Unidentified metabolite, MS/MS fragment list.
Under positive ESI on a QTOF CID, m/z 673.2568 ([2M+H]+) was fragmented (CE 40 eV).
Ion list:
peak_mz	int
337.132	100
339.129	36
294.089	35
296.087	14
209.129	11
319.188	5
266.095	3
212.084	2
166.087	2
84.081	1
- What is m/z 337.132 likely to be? C17H22ClN2O3+
- Identify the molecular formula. C17H21ClN2O3
- Unsaturation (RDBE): 8
- Propose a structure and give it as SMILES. CN1CC(C(=O)N2CCC(Oc3ccccc3Cl)CC2)CC1=O
